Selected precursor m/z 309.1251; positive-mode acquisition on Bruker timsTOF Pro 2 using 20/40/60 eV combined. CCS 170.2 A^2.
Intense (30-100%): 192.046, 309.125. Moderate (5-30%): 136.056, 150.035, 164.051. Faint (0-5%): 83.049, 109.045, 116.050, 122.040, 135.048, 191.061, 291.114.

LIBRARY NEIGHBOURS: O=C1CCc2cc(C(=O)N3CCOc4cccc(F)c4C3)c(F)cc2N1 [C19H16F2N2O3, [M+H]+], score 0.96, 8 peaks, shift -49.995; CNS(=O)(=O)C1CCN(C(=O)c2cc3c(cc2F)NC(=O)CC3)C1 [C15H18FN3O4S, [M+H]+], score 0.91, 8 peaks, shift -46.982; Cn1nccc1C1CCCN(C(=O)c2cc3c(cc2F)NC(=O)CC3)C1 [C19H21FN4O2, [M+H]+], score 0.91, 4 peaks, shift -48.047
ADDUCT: [M+H]+
FORMULA: C15H17FN2O4
SMILES: O=C1CCc2cc(C(=O)NC3(CO)CCOC3)c(F)cc2N1
